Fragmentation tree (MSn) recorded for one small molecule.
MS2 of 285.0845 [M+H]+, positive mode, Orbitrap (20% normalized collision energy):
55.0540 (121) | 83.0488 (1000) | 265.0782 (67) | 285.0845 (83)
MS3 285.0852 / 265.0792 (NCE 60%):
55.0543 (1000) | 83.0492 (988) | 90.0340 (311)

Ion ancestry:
C13H12F3N2O2+, minus FH gives C13H11F2N2O2+
1. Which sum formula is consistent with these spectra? C13H11F3N2O2
2. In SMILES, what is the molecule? CC1CC1c1nc(-c2ccccc2OC(F)(F)F)no1
3. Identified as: 5-(2-methylcyclopropyl)-3-[2-(trifluoromethoxy)phenyl]-1,2,4-oxadiazole
